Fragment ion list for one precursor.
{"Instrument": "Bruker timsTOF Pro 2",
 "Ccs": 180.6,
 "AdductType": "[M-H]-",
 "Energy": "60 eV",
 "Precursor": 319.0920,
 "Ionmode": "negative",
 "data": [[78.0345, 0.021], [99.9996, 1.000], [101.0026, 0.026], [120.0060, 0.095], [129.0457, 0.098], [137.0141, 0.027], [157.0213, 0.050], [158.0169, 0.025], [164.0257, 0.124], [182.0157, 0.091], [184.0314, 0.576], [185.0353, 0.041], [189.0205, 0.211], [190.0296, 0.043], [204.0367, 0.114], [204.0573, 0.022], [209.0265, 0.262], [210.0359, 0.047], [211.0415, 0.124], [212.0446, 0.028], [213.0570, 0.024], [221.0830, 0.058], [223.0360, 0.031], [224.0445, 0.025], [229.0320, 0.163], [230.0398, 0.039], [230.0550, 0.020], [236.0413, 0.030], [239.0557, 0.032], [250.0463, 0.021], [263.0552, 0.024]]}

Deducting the [M-H]- adduct from the precursor gives 319.0920 + 1.0073 = 320.0993 Da.
10 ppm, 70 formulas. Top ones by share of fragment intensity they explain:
C7H19F2N6O2PS -1.0 ppm, 93%
C14H11F3N6 -1.4 ppm, 92%
C19H16N2OS +2.9 ppm, 86%
C9H14F2N8OS +4.2 ppm, 92%
C13H18F2N2O3S -4.2 ppm, 88%
Coverage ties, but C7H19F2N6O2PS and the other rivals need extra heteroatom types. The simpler C14H11F3N6 is right (-1.4 ppm; RDBE 11).
MS2 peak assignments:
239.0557 C10H6F3N4-, loss of C4H4N2
223.0360 C10H4F3N3-, loss of C4H6N3
204.0367 C10H4F2N3-, loss of C4H6FN3
184.0314 C10H3FN3-, loss of C4H7F2N3
182.0157 C10HFN3-, loss of C4H9F2N3
For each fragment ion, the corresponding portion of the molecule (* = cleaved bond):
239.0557 *Nc1cc(C(F)(F)F)nc(-c2ccncc2)n1
223.0360 *c1cc(C(F)(F)F)nc(-c2ccncc2)n1
Conclusion: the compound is Cc1n[nH]cc1Nc1cc(C(F)(F)F)nc(-c2ccncc2)n1, formula C14H11F3N6.
